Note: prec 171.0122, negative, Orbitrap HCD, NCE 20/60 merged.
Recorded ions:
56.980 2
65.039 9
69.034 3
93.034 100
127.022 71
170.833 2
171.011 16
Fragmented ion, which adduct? [M-H]-
Q: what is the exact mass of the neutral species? 172.0194
What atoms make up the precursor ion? C7H7O3S-
Propose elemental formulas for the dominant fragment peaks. 127.022 C6H7OS-
Label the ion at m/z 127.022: C6H7OS-
Name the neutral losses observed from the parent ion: CO2 (carbon dioxide) to 127.022
What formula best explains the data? C7H8O3S
Unsaturation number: 4
Substructures: carboxylic acid, alcohol, thiophene
Structure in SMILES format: Cc1ccc(C(O)C(=O)O)s1
